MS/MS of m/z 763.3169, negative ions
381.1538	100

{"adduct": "[2M-H]-", "formula": "C18H21F3N4O2", "rdbe": "9", "instrument": "Bruker timsTOF Pro 2", "collision_energy": "stepped 20/40/60 eV", "ccs": "260.9"}
